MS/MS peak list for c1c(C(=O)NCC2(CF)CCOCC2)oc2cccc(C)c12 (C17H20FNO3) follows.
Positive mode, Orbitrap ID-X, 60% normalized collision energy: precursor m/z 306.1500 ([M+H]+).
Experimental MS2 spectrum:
55.0540[3] 81.0696[3] 95.0489[3] 103.0539[45] 159.0440[100]
